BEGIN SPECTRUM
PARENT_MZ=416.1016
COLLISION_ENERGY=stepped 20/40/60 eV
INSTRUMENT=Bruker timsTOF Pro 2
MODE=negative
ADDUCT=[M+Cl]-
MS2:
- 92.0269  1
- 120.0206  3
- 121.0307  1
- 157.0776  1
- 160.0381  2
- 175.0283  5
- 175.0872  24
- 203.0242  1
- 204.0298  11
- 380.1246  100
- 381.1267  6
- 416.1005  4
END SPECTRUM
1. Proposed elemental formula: C20H19N3O5
2. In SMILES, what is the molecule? N(CC(=O)Nc1cccc(N2CCCC2=O)c1)C(=O)c1ccc2c(c1)OCO2
